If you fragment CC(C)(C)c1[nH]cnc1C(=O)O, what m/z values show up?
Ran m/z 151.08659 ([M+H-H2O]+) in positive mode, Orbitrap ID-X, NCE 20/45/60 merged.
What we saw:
major (over 30%): m/z 108.06776 93.04432
moderate (5 to 30%): m/z 57.06959 95.02362 151.08658 68.01270 80.04900 136.06280 67.02869 68.03651 107.06014 81.05687 58.06482 40.01801
minor (up to 5%): m/z 41.03844
